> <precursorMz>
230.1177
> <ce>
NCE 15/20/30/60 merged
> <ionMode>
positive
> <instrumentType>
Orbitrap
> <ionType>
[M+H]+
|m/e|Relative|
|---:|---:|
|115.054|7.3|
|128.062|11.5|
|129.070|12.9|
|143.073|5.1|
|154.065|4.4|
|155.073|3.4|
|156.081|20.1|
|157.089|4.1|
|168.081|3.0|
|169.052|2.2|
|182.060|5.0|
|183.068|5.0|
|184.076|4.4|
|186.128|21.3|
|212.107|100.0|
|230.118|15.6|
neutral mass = 229.1103
precursor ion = C14H16NO2+
fragments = 212.107 C14H14NO+, 186.128 C13H16N+, 156.081 C11H10N+
neutral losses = H2O (water) to 212.107, CO2 (carbon dioxide) to 186.128
formula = C14H15NO2
rdbe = 8
groups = carboxylic acid, benzene ring
smiles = CCn1cc(-c2ccccc2)c(C(=O)O)c1C
